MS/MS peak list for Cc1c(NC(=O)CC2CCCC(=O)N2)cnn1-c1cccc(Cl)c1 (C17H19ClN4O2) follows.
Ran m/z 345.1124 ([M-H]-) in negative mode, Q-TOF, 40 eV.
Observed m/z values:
179.0378: 1000 C9H8ClN2- | 206.0495: 494 C10H9ClN3- | 164.0134: 331 | 248.0609: 141 C12H11ClN3O- | 143.0623: 94 C9H7N2- | 221.0495: 69 | 232.0282: 41 C11H7ClN3O- | 205.0181: 36 C10H6ClN2O- | 153.0438: 32 | 318.1049: 28 | 143.0593: 25 | 152.0246: 23 C9H2N3- | 122.0602: 23 C7H8NO-
CCS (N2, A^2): 190.4
